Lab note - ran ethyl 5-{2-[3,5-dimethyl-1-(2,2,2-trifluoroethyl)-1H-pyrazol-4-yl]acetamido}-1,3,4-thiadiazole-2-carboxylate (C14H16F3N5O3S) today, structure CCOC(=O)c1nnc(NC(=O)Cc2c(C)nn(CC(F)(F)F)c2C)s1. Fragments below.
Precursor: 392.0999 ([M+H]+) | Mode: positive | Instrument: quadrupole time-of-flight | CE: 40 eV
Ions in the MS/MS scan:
x <- c(99.997, 124.037, 127.992, 146.002, 174.034, 191.080, 219.075)
abundance <- c(2, 3, 33, 16, 10, 100, 42)
ion <- c("C2H2N3S+", NA, "C3H2N3OS+", "C3H4N3O2S+", NA, "C8H10F3N2+", "C9H10F3N2O+")
Collision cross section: 189.0
